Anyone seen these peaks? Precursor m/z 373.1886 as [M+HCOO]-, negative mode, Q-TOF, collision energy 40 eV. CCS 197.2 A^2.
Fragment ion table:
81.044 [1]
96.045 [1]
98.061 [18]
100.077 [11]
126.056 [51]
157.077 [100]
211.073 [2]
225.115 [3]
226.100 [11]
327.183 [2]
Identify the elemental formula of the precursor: C19H25N4O4-. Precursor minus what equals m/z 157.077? C9H16N2O4. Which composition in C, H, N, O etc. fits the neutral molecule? C18H24N4O2. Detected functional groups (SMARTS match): alcohol; urea; benzene ring; imidazole. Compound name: 3-(2-cyclopropyl-2-hydroxyethyl)-1-{1-[4-(2-methyl-1H-imidazol-1-yl)phenyl]ethyl}urea. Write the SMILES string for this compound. Cc1nccn1-c1ccc(C(C)NC(=O)NCC(O)C2CC2)cc1.
